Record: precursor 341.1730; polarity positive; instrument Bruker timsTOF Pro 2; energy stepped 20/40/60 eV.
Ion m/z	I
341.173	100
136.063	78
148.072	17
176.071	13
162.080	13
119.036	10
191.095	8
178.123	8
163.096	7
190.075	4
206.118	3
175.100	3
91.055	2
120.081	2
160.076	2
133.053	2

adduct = [M+H]+
formula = C17H20N6O2
smiles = COc1c(C)ccc(NC(=O)C(C)n2cnc3c(N)ncnc32)c1C
name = 2-(6-amino-9H-purin-9-yl)-N-(3-methoxy-2,4-dimethylphenyl)propanamide
